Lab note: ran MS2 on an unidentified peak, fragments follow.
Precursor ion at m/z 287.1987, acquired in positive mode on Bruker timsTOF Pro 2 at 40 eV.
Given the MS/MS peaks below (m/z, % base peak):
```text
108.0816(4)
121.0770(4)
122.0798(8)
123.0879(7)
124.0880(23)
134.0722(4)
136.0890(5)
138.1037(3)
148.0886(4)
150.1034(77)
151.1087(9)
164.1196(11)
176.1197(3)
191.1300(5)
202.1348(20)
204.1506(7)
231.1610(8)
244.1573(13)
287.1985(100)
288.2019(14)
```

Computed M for [M+H]+: 287.1987 - 1.0073 = 286.1914
9 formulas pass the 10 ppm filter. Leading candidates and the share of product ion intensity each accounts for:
C12H23FN6O -1.1 ppm, 63%
C15H22N6 +2.9 ppm, 83%
C14H27ClN4 -3.5 ppm, 21%
C14H26N2O4 +7.6 ppm, 23%
C12H26N6S -8.9 ppm, 55%
Since C15H22N6 explains more fragment intensity than any rival, it was chosen (+2.9 ppm, RDBE 8).
Major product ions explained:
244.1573 C13H18N5+, loss of C2H5N
204.1506 C12H18N3+, loss of C3H5N3
202.1348 C12H16N3+, loss of C3H7N3
164.1196 C9H14N3+, loss of C6H9N3
150.1034 C8H12N3+, loss of C7H11N3
136.0890 C7H10N3+, loss of C8H13N3
134.0722 C7H8N3+, loss of C8H15N3
124.0880 C6H10N3+, loss of C9H13N3
121.0770 C7H9N2+, loss of C8H14N4
Cleavage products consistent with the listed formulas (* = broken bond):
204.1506 *C1CCN(c2cc(C)nc(CC)n2)CC1
202.1348 *C1CCN(c2cc(C)nc(CC)n2)CC1
134.0722 *N(*)c1cc(C)nc(CC)n1
121.0770 *c1cc(C)nc(CC)n1
Correct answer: CCc1nc(C)cc(N2CCC(c3nncn3C)CC2)n1 with formula C15H22N6
